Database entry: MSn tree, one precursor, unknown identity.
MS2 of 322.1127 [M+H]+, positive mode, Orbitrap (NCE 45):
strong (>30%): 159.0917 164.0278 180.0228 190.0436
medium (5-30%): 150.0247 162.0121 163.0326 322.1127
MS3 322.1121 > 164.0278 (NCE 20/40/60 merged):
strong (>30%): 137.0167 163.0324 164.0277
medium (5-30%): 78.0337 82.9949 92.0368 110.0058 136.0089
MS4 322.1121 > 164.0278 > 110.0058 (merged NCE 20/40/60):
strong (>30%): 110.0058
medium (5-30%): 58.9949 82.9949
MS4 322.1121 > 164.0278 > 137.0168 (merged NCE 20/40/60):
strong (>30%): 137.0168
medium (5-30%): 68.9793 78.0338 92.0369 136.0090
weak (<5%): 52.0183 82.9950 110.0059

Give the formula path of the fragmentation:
C17H16N5S+ -(C10H10N2)-> C7H6N3S+ -(C2H2N2)-> C5H4NS+
C17H16N5S+ -(C10H10N2)-> C7H6N3S+ -(CHN)-> C6H5N2S+
Formula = C17H15N5S
Smiles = n1(C2CN(c3nc4cnccc4s3)C2)c(C)nc2ccccc21
